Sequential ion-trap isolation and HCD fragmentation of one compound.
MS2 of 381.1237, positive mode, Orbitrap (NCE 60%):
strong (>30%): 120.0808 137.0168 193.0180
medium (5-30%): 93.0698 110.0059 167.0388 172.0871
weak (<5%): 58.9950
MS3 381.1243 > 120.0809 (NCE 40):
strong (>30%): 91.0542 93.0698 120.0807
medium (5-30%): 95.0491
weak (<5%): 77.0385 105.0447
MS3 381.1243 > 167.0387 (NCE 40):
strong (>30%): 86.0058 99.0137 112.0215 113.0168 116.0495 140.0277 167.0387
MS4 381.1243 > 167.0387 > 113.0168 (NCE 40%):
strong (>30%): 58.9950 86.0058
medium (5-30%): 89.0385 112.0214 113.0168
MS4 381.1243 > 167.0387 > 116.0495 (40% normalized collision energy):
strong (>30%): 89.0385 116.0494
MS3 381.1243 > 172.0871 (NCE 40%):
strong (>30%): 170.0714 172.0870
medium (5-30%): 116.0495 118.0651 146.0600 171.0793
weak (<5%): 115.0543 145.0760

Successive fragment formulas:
C17H17N8OS+ -(C9H7N7OS)-> C8H10N+
C17H17N8OS+ -(C11H10N4O)-> C6H7N4S+ -(C2H2N2)-> C4H5N2S+
C17H17N8OS+ -(C7H7N5OS)-> C10H10N3+
- Anyone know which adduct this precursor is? [M+H]+
- Neutral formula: C17H16N8OS
- Resolved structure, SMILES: n1cncn1Cc1ccccc1CNC(=O)Nc1cn[nH]c1-c1nccs1
